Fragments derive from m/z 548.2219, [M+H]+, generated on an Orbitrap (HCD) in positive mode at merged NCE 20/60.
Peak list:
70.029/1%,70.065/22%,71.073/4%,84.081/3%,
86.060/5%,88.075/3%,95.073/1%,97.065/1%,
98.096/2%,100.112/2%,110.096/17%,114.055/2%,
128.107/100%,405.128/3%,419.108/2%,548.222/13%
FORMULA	C30H33N3O5S
SMILES	CC1CN(CC(=O)Nc2ccc3c(c2)Cc2cccc(-c4cc(=O)cc(N5CCOCC5)o4)c2S3)CC(C)O1
